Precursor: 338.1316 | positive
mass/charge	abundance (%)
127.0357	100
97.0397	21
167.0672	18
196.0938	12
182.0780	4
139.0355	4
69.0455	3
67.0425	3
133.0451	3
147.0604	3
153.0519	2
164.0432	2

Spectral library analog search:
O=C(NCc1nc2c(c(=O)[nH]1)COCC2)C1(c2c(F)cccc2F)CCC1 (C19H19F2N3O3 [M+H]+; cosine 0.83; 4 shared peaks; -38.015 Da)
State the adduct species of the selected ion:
[M+H]+
Exact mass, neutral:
337.1238
Elemental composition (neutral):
C16H17F2N3O3
Peak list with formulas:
196.0938 C11H12F2N+; 182.0780 C10H10F2N+; 167.0672 C10H9F2+; 127.0357 C7H5F2+; 97.0397 C4H5N2O+
How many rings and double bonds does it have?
9
Structure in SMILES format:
c1(C)noc(COCC(=O)N2CCC(c3c(F)cccc3F)C2)n1
Which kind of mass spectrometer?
Bruker timsTOF Pro 2
Energy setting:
60 eV
Collision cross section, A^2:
176.9
